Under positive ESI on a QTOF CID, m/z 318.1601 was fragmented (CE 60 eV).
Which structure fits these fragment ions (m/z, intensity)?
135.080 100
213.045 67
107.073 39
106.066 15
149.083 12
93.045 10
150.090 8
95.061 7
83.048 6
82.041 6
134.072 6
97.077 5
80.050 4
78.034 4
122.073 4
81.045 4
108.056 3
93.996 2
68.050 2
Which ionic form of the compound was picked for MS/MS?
[M+H]+
Formula:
C12H23N5O3S
Which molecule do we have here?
{[2-(methoxymethyl)-5H,6H,7H,8H-[1,2,4]triazolo[1,5-a]pyridin-8-yl]sulfamoyl}(methyl)(propan-2-yl)amine
Translate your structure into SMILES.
COCc1nc2n(n1)CCCC2NS(=O)(=O)N(C)C(C)C
